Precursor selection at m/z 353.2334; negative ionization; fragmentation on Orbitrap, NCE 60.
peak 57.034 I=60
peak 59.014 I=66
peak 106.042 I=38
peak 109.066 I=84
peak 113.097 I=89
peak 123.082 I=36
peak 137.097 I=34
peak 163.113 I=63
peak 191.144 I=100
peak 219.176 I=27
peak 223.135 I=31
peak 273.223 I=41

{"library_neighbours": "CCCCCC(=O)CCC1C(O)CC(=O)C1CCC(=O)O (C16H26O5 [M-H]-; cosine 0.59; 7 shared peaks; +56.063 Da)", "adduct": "[M-H]-", "neutral_mass": "354.2406", "formula": "C20H34O5", "diagnostic_ions": "59.014 = acetate or sugar cross-ring ion", "smiles": "CCCCCC(O)C=CC1C(O)CC(=O)C1CCCCCCC(=O)O", "name": "alprostadil", "reported_from": "Larix sibirica, Homo sapiens"}
